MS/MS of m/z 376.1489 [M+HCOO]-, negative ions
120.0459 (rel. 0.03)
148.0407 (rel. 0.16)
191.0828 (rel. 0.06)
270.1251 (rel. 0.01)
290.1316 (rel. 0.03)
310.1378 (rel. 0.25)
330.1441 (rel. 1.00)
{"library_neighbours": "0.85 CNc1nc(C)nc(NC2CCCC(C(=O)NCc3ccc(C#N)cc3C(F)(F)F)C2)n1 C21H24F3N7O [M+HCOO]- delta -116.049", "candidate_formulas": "C15H20F3N3O2 (-0.2 ppm), C14H26N3O2PS (+7.1 ppm), C14H28Cl2FNO2 (+7.8 ppm); 42 CHNOPSFCl formulas within 10 ppm", "formula": "C15H20F3N3O2", "fragments": "330.1441 C15H19F3N3O2-; 310.1378 C15H18F2N3O2-; 290.1316 C15H17FN3O2-; 191.0828 C10H11N2O2-; 148.0407 C8H6NO2-", "groups": "phenol; tertiary amine; urea; benzene ring; trifluoromethyl", "smiles": "O=C(NCc1cccc(O)c1)N1CCCN(CC(F)(F)F)CC1", "instrument": "Bruker timsTOF Pro 2", "collision_energy": "20/40/60 eV combined", "ccs": "178.6"}
